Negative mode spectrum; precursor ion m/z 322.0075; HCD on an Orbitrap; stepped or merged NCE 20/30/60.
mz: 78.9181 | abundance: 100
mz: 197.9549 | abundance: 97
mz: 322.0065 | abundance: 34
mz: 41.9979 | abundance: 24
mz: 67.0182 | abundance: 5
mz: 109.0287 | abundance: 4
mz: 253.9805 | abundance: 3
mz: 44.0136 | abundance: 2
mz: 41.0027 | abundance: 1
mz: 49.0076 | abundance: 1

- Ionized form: [M-H]-
- Which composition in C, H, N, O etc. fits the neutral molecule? C14H14BrNO3
- Calculated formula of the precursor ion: C14H13BrNO3-
- Assigned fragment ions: 197.9549 C7H5BrNO-; 78.9181 Br-; 41.9979 CNO-
- SMILES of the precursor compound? O=C(NCCC(O)c1ccoc1)c1cccc(Br)c1
